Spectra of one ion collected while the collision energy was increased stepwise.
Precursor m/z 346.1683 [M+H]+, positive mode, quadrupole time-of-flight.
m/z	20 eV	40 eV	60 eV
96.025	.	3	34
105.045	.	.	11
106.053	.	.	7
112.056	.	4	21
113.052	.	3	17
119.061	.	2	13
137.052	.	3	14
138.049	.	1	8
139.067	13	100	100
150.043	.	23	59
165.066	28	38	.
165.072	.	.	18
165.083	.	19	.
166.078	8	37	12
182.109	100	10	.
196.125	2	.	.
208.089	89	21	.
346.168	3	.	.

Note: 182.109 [C9H13FN3+] is the top peak at low CE, replaced by 139.067 [C7H8FN2+] once the energy is high.
- Determine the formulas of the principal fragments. 208.089 C10H11FN3O+, 182.109 C9H13FN3+, 166.078 C8H9FN3+, 165.083 C9H10FN2+, 165.066 C8H9N2O2+, 139.067 C7H8FN2+, 137.052 C7H6FN2+, 113.052 C5H6FN2+
- Which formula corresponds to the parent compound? C17H20FN5O2
- What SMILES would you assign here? COc1ncc(C)cc1NC(=O)N1CCN(c2ncccc2F)CC1
- Compound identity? 4-(3-fluoropyridin-2-yl)-N-(2-methoxy-5-methylpyridin-3-yl)piperazine-1-carboxamide
